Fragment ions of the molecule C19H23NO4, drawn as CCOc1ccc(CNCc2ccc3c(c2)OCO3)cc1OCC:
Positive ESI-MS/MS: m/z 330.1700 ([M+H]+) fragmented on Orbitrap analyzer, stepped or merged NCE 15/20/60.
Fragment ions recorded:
above 30% of base peak:
123.0438 [C7H7O2+]	179.1066 [C11H15O2+]
5-30%:
151.0752 [C9H11O2+]
below 5%:
95.0489 [C6H7O+]	135.0440 [C8H7O2+]
